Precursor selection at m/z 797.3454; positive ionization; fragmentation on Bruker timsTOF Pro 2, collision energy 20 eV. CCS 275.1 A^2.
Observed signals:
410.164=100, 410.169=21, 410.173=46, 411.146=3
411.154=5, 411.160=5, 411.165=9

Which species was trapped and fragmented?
[2M+Na]+
Mass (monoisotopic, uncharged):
387.1770
Which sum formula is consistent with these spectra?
C18H24F3N3O3
